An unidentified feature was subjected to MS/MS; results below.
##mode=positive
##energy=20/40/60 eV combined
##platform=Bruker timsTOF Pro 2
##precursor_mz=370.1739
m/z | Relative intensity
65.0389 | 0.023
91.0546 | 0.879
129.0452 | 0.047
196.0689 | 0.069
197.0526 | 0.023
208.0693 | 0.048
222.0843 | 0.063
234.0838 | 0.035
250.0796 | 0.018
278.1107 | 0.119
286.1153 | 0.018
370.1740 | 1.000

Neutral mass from [M+H]+: 370.1739 - 1.0073 = 369.1666 Da.
Elemental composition C21H21F2N3O (+3.7 ppm, RDBE 12), picked from 64 formulas within 10 ppm.
Fragment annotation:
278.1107 C14H14F2N3O+, loss of toluene (C7H8)
234.0838 C12H10F2N3+, loss of C9H12O
222.0843 C11H10F2N3+, loss of C10H12O
208.0693 C10H8F2N3+, loss of C11H14O
196.0689 C9H8F2N3+, loss of C12H14O
129.0452 C8H5N2+, loss of C13H17F2NO
91.0546 C7H7+, loss of C14H15F2N3O; benzyl/tropylium
Likely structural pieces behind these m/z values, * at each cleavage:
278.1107 *N(CC1CCCO1)c1nc(C(F)F)nc2ccccc12
222.0843 *CN(C*)c1nc(C(F)F)nc2ccccc12
196.0689 *N(*)c1nc(C(F)F)nc2ccccc12
129.0452 *c1nc(*)c2ccccc2n1
The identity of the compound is c1ccc(CN(CC2CCCO2)c2nc(C(F)F)nc3ccccc23)cc1, formula C21H21F2N3O.
